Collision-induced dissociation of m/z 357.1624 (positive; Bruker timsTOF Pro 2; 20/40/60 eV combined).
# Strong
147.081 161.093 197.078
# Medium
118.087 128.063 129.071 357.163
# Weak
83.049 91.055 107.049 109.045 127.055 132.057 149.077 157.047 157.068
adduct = [M+H]+
neutral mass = 356.1548
precursor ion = C17H23F2N2O4+
fragments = 197.078 C11H11F2O+; 161.093 C6H13N2O3+; 118.087 C5H12NO2+
formula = C17H22F2N2O4
rdbe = 7
groups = alcohol, urea, benzene ring
smiles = O=C(NCC1(CO)COC1)NC1CCCc2cc(OC(F)F)ccc21
